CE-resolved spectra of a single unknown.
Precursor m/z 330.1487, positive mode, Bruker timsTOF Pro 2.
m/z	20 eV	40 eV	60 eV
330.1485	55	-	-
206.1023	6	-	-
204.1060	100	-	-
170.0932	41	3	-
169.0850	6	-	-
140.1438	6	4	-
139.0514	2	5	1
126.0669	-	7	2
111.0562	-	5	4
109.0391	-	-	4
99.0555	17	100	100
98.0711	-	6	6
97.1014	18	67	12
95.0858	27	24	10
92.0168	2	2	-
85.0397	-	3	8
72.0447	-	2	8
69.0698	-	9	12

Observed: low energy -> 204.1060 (C9H18NO2S+) base peak; high energy -> 99.0555 (C4H7N2O+) base peak.
Adduct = [M+H]+
Fragments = 204.1060 C9H18NO2S+, 170.0932 C7H12N3O2+, 99.0555 C4H7N2O+, 97.1014 C7H13+, 95.0858 C7H11+, 69.0698 C5H9+
Formula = C14H23N3O4S
Smiles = Cc1cc(NC(=O)CN(C)S(=O)(=O)CC2CCCCC2)no1
